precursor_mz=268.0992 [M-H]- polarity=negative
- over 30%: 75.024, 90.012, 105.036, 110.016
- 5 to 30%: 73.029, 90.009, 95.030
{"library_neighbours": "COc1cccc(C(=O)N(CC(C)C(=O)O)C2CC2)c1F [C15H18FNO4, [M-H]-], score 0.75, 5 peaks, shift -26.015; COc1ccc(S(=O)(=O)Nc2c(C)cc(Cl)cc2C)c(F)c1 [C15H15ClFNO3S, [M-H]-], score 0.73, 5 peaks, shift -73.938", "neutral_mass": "269.1063", "formula": "C13H16FNO4", "instrument": "Bruker timsTOF Pro 2", "collision_energy": "60 eV", "ccs": "166.5"}
